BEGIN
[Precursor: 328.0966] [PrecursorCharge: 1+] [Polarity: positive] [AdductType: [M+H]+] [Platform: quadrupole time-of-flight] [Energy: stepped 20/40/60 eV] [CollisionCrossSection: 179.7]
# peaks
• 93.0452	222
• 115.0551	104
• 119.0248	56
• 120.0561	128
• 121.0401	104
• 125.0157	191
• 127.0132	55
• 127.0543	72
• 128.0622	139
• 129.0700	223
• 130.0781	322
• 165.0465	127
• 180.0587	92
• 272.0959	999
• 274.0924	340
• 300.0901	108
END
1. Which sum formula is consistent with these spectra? C16H14ClN5O
2. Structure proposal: O=C(c1ccc2nnnn2c1)N1CCC(c2cccc(Cl)c2)C1
